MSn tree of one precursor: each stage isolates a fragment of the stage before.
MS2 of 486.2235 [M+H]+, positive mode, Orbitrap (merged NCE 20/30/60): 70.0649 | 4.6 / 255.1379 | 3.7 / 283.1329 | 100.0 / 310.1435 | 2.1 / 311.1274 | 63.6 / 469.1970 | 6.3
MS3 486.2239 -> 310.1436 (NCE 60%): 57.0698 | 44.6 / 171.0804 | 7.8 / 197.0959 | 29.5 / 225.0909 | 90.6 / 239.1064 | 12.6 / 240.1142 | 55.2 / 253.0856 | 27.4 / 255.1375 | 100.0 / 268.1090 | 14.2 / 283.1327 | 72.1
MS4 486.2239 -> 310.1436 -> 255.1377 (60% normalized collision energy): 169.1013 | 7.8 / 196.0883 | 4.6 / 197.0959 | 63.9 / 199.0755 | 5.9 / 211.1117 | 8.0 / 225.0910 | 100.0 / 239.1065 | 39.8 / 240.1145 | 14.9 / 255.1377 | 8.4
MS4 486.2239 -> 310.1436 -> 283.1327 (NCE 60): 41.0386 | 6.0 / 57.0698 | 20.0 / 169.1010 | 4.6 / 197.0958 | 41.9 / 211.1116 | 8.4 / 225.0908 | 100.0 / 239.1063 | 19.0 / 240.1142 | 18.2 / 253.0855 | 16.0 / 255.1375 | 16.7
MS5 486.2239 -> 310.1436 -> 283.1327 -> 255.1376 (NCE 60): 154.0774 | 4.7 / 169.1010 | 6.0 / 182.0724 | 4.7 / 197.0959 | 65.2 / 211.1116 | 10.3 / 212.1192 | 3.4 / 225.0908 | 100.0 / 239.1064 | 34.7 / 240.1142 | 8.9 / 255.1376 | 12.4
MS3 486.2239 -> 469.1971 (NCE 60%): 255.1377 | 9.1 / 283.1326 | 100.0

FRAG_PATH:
C25H32N3O7+ -(C6H12N2O4)-> C19H20NO3+ -(C2HNO)-> C17H19O2+
C25H32N3O7+ -(C6H12N2O4)-> C19H20NO3+ -(CHN)-> C18H19O3+ -(CO)-> C17H19O2+
C25H32N3O7+ -(H3N)-> C25H29N2O7+
formula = C25H31N3O7
class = Phenylpropanoids and polyketides / Coumarins and derivatives
name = EiM07-29236
smiles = Cc1c(CC(=O)NC(CCCNC(N)=O)C(=O)O)c(=O)oc2c(C)c3occ(C(C)(C)C)c3cc12
